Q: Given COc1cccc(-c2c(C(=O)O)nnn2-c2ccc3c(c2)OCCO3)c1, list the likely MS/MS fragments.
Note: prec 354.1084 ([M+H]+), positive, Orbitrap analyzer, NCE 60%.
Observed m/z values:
- ++ (5-30%): 107.013	119.049	163.050	181.052	196.076	209.047	224.071	237.078	265.073
- +++ (above 30% of base peak): 252.065	268.097	270.076
